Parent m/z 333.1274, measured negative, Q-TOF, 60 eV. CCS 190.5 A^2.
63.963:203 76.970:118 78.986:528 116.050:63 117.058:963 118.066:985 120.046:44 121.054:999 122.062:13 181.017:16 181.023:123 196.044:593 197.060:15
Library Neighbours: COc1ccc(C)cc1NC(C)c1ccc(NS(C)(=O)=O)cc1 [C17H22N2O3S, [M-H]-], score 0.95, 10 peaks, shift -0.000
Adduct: [M-H]-
Neutral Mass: 334.1351
Candidate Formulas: C15H24F2N2S2 (-0.7 ppm), C17H22N2O3S (-1.3 ppm), C14H20F2N2O5 (+1.9 ppm), C10H16F2N8O3 (+10.0 ppm); 61 CHNOPSFCl formulas within 10 ppm
Formula: C17H22N2O3S
Fragments: 196.044 C9H10NO2S-, 121.054 C7H7NO-, 118.066 C8H8N-, 117.058 C8H7N-, 116.050 C8H6N-, 78.986 CH3O2S-, 76.970 CHO2S-, 63.963 O2S-
Name: N-(4-{1-[(2-methoxy-4-methylphenyl)amino]ethyl}phenyl)methanesulfonamide
Smiles: S(C)(=O)(=O)Nc1ccc(C(C)Nc2ccc(C)cc2OC)cc1
